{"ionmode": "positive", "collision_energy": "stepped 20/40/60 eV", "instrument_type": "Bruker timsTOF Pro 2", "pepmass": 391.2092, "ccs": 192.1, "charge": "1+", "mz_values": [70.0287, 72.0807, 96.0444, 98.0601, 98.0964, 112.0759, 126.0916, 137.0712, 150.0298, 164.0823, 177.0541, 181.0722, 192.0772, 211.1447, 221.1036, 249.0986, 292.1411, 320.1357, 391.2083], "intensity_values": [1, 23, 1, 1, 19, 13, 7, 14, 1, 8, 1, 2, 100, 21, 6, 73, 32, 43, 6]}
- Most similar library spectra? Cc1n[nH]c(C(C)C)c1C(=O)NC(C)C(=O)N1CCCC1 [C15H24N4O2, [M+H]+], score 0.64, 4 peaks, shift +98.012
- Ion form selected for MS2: [M+H]+
- Determine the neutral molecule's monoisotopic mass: 390.2016
- Which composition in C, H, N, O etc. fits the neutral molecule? C18H26N6O4
- Top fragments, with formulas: 320.1357 C14H18N5O4+; 292.1411 C13H18N5O3+; 249.0986 C11H13N4O3+; 192.0772 C9H10N3O2+; 72.0807 C4H10N+
- Neutral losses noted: C4H9N (pyrrolidine) to 320.1357
- What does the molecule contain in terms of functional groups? amide, pyrrolidine, imidazole, pyrimidine
- SMILES: O=c1c2c(ncn2CCCC(=O)NC(C)C(=O)N2CCCC2)n(C)c(=O)n1C
